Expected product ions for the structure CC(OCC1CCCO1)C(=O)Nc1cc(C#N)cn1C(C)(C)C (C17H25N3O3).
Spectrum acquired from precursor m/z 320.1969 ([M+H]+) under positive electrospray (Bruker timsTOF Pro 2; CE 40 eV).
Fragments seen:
67.0546 19 C5H7+
85.0652 100 C5H9O+
107.0615 5
108.0558 31 C5H6N3+
117.0452 10
119.0604 9
134.0716 33 C7H8N3+
162.0668 8 C8H8N3O+
